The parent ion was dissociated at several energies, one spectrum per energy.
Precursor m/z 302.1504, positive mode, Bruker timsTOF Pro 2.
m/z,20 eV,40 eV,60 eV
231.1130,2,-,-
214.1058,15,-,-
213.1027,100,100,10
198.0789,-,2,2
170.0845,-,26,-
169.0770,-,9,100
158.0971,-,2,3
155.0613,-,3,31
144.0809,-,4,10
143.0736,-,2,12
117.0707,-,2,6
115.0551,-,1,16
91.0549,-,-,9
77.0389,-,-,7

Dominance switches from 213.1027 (C13H13N2O+) to 169.0770 (C11H9N2+) across the collision energy range.
ADDUCT	[M+H]+
FRAGMENTS	213.1027 C13H13N2O+, 170.0845 C11H10N2+, 169.0770 C11H9N2+
FORMULA	C16H19N3O3
SMILES	Cc1cc(C)cc(-n2nc(C(=O)OC(C)C(N)=O)cc2C)c1
